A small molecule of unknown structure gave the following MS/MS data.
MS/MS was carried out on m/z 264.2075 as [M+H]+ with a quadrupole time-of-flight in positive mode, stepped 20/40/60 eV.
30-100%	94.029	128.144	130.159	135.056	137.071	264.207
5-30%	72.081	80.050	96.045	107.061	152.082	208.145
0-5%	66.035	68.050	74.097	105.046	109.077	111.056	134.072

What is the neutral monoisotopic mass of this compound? 263.1998
Determine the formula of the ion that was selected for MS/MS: C15H26N3O+
Fragment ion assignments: 137.071 C7H9N2O+, 135.056 C7H7N2O+, 130.159 C8H20N+, 128.144 C8H18N+, 96.045 C5H6NO+
Formula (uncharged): C15H25N3O
Degree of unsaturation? 5
Structure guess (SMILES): CCCCN(C(=O)c1cnc(C)nc1C)C(C)CC
